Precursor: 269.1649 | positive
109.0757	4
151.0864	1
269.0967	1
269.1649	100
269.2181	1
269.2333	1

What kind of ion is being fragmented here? [M+H]+
Which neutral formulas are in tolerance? C17H20N2O (+0.2 ppm), C9H22ClFN6 (-0.8 ppm), C7H18F2N8O (+1.7 ppm), C9H24N4O3S (+2.7 ppm), C14H21FN2O2 (-4.0 ppm)
Candidate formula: C17H20N2O
What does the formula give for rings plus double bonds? 9
Assigned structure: Cc1ccncc1NC(=O)CC(C)(C)c1ccccc1
Which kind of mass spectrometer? Orbitrap ID-X
Collision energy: NCE 20%
